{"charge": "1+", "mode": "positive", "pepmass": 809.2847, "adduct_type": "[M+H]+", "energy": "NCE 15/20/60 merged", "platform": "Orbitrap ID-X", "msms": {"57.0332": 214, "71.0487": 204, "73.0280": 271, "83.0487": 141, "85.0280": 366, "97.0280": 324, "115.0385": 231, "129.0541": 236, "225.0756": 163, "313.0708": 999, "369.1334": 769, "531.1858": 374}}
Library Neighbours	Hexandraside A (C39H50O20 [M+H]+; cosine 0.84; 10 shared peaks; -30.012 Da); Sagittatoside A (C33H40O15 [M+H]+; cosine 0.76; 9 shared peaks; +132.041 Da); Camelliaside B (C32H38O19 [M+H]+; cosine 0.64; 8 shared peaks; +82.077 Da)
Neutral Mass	808.2790
Formula	C38H48O19
Np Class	Shikimates and Phenylpropanoids > Flavonoids > Flavonols
Groups	phenol; alcohol; methoxy; glycoside; benzene ring; prenyl
Name	Epimedin B
Smiles	COc1ccc(-c2oc3c(CC=C(C)C)c(OC4OC(CO)C(O)C(O)C4O)cc(O)c3c(=O)c2OC2OC(C)C(O)C(O)C2OC2OCC(O)C(O)C2O)cc1
Reported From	Epimedium sagittatum, Epimedium diphyllum and others
